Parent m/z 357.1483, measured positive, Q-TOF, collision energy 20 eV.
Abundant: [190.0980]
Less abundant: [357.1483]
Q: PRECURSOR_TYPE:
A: [M+H]+
Q: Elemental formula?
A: C19H21ClN4O
Q: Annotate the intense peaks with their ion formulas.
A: 190.0980 C10H12N3O+
Q: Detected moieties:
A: urea, benzene ring, pyridine, pyrrolidine, aryl chloride
Q: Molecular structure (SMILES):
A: O=C(NC1CCN(c2ccccn2)C1)N1CCc2ccc(Cl)cc2C1
